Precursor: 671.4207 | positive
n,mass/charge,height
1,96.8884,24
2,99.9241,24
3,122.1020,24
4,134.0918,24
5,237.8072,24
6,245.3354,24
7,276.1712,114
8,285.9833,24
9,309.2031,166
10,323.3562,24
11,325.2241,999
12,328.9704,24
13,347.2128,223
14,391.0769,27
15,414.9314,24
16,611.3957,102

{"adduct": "[2M+Na]+", "formula": "C16H28N4O3", "precursor_ion": "C32H56N8NaO6+", "smiles": "C1CN(C(=O)CC2CCN(C(=O)CC(N)=O)CC2)CCN1CC", "instrument": "Bruker timsTOF Pro 2", "collision_energy": "40 eV", "ccs": "267.0"}
